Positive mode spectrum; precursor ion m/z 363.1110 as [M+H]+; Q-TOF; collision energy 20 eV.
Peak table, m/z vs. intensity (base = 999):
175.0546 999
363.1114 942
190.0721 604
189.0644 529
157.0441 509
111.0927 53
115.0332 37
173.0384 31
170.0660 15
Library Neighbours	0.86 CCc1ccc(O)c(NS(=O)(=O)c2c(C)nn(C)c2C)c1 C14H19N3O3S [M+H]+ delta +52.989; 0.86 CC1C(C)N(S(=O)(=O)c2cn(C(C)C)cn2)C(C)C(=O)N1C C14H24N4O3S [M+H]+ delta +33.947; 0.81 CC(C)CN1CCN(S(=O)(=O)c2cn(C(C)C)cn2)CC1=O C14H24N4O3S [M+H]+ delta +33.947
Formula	C14H17F3N4O2S
Precursor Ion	C14H18F3N4O2S+
Smiles	CCn1cc(S(=O)(=O)Nc2ccccc2NCC(F)(F)F)nc1C
